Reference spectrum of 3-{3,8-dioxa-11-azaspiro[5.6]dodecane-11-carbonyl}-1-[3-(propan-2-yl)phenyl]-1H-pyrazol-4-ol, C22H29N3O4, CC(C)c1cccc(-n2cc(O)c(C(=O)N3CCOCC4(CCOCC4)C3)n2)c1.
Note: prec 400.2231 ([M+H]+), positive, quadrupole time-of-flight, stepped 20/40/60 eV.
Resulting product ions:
(229.0986 100)
(400.2248 82)
(172.1343 11)
(272.1405 6)
(214.0749 2)
(132.0457 2)
CCS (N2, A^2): 195.2
